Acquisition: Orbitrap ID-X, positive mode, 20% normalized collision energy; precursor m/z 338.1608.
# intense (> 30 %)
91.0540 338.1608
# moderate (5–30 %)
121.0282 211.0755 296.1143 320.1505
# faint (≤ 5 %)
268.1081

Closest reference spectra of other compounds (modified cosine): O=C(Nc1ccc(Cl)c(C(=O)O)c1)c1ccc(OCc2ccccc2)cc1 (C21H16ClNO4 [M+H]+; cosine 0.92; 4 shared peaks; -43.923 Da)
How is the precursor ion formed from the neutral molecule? [M+H]+
Which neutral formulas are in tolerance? C14H24FNO7 (-0.5 ppm), C10H20F5N5O2 (-0.6 ppm), C18H19N5O2 (-1.0 ppm), C11H24FN7S2 (+4.9 ppm); 19 CHNOPSFCl formulas within 5 ppm
Assigned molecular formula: C18H19N5O2
Write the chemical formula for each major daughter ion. 320.1505 C18H18N5O+; 296.1143 C15H14N5O2+; 211.0755 C14H11O2+; 121.0282 C7H5O2+; 91.0540 C7H7+
Which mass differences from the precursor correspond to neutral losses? H2O (water) to 320.1505, C3H6 (propene) to 296.1143
2D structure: CCCn1nnc(NC(=O)c2cccc(OCc3ccccc3)c2)n1
